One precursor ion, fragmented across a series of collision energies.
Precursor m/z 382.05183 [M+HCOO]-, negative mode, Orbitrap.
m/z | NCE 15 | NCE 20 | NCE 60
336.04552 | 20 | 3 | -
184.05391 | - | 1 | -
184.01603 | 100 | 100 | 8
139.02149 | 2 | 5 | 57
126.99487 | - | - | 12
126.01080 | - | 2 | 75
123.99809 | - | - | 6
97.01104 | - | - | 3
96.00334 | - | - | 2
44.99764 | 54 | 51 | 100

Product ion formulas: 336.04552 C16H15ClNO3S-. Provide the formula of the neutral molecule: C16H16ClNO3S. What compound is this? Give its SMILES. c1cc(C(C)=O)sc1CCNC(=O)COc1ccc(Cl)cc1.
